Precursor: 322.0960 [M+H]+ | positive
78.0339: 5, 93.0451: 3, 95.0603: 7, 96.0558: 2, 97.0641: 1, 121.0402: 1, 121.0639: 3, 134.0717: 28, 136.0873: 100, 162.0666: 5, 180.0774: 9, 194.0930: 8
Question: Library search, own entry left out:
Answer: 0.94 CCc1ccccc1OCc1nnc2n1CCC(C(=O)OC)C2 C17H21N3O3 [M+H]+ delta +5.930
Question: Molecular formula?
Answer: C15H16ClN3O3
Question: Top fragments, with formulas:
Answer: 194.0930 C9H12N3O2+, 180.0774 C8H10N3O2+, 162.0666 C8H8N3O+, 136.0873 C7H10N3+, 134.0717 C7H8N3+
Question: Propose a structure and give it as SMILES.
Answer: COC(=O)C1CCn2c(COc3ccc(Cl)cc3)nnc2C1
Question: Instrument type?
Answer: Bruker timsTOF Pro 2
Question: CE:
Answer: 60 eV
Question: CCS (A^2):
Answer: 174.7
